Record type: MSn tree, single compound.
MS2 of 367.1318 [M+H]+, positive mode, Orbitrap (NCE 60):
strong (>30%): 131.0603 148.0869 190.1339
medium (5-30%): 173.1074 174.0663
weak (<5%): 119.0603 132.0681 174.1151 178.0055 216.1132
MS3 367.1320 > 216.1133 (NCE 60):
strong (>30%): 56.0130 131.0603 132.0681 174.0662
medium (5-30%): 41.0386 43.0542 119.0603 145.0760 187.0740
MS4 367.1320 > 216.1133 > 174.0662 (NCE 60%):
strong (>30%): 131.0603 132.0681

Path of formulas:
C20H20ClN4O+ -(C8H6ClN)-> C12H14N3O+ -(C3H6)-> C9H8N3O+
Determine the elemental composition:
C20H19ClN4O
Molecule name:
5-CHLORO-N-[(1-PROPYL-1H-1,3-BENZODIAZOL-5-YL)METHYL]-1H-INDOLE-2-CARBOXAMIDE
Assigned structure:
CCCn1cnc2cc(CNC(=O)c3cc4cc(Cl)ccc4[nH]3)ccc21
